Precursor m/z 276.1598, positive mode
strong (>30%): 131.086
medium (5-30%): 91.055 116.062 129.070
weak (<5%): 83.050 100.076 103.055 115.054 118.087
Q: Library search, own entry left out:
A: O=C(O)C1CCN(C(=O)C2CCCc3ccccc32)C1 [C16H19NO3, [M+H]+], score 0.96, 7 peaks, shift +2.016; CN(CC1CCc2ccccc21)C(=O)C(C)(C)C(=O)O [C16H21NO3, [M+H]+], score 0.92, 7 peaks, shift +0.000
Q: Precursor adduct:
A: [M+H]+
Q: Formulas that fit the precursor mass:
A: C9H21N7OS (-1.1 ppm), C16H21NO3 (+1.4 ppm), C14H23F2NS (+2.2 ppm), C11H21F4NO2 (+6.1 ppm); 9 CHNOPSFCl formulas within 10 ppm
Q: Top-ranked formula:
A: C16H21NO3
Q: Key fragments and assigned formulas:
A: 131.086 C10H11+; 129.070 C10H9+; 116.062 C9H8+; 100.076 C5H10NO+; 91.055 C7H7+
Q: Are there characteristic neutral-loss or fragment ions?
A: 91.055 = benzyl/tropylium
Q: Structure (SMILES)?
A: c1cccc2c1CC(C(=O)NC(C)C(C)C(=O)O)CC2
Q: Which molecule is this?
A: 2-methyl-3-[(1,2,3,4-tetrahydronaphthalen-2-yl)formamido]butanoic acid
Q: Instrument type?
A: Bruker timsTOF Pro 2
Q: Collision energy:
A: 40 eV
Q: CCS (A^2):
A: 161.4
